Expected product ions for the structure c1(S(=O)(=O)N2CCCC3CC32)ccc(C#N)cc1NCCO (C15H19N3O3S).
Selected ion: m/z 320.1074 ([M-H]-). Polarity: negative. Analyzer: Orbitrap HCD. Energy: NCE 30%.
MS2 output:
# over 30%
63.962 [O2S-],160.043 [C6H10NO2S-],161.071 [C9H9N2O-],225.033 [C9H9N2O3S-],320.107 [C15H18N3O3S-]
# 5 to 30%
64.970 [HO2S-],102.034 [C7H4N-],116.050 [C8H6N-],131.061 [C8H7N2-],159.056 [C9H7N2O-],165.996 [C7H4NO2S-],195.023 [C8H7N2O2S-],197.108,226.134,261.070 [C13H13N2O2S-],276.080 [C13H14N3O2S-]
